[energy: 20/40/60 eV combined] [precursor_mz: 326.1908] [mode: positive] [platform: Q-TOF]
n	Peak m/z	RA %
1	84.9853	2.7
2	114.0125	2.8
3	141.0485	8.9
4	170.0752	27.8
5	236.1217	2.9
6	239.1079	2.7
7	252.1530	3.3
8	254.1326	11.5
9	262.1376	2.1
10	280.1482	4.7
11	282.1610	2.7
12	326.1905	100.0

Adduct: [M+H]+
Neutral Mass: 325.1824
Precursor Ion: C16H28N3O2S+
Fragments: 280.1482 C14H22N3OS+, 254.1326 C12H20N3OS+, 252.1530 C13H22N3S+, 170.0752 C7H12N3S+, 141.0485 C6H9N2S+
Neutral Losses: C2H6O (ethanol) to 280.1482; C3H6O2 (C3H6O2 (methyl acetate or propionic acid)) to 252.1530
Formula: C16H27N3O2S
Rdbe: 5
Groups: alcohol, aniline nitrogen, piperidine
Smiles: CCOC1CC(O)C12CCN(c1nnc(C(C)(C)C)s1)CC2
